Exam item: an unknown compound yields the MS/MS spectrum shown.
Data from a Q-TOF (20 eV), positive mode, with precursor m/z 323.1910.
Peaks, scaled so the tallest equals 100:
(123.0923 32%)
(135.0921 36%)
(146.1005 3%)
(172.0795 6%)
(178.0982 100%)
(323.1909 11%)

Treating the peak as [M+H]+ leaves a neutral of 323.1910 - 1.0073 = 322.1837 Da.
Mass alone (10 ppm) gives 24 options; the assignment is C16H26N4OS, error +3.1 ppm, RDBE 6.
Going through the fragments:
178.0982 C9H12N3O+, loss of C7H15NS
172.0795 C8H14NOS+, loss of C8H13N3
135.0921 C8H11N2+, loss of C8H16N2OS
123.0923 C7H11N2+, loss of C9H16N2OS
Putative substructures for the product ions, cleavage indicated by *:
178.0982 *C(=O)NCc1cccnc1N(C)C
172.0795 *C(=O)N1CCSC(C(C)C)C1
135.0921 *Cc1cccnc1N(C)C
123.0923 *c1cccnc1N(C)C
Best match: CC(C)C1CN(C(=O)NCc2cccnc2N(C)C)CCS1 [C16H26N4OS]
